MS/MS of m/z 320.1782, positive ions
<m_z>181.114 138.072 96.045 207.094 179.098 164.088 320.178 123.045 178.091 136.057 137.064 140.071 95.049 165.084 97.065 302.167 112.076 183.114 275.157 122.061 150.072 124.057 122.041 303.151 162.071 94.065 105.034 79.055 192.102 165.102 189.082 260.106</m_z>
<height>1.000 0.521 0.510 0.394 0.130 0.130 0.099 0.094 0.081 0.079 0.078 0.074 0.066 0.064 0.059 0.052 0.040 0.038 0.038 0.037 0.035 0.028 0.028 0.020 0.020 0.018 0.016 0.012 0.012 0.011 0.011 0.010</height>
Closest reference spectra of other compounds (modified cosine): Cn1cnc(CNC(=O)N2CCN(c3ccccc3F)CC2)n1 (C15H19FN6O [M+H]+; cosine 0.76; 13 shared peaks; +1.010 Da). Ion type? [M+H]+. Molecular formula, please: C17H22FN3O2. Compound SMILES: N1(c2ccc(F)cc2)CCN(C(=O)CC2CCC(=O)NC2)CC1. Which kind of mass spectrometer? Bruker timsTOF Pro 2. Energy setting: 40 eV.
